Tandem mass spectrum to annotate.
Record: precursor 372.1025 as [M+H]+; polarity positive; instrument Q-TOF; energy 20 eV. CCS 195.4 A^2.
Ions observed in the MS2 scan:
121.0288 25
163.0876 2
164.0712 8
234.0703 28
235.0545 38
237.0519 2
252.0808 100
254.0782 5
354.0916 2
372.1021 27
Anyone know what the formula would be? C18H17N3O4S
Library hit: 4-hydroxy-N-(2-{[5-methyl-2-(thiophen-2-yl)-1,3-oxazol-4-yl]formamido}ethyl)benzamide
Structural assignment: Cc1oc(-c2cccs2)nc1C(=O)NCCNC(=O)c1ccc(O)cc1
